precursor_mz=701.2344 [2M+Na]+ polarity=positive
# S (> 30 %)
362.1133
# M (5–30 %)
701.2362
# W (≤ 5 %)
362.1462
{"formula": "C13H20F3N3O2S", "precursor_ion": "C26H40F6N6NaO4S2+", "instrument": "Bruker timsTOF Pro 2", "collision_energy": "20 eV", "ccs": "251.7"}
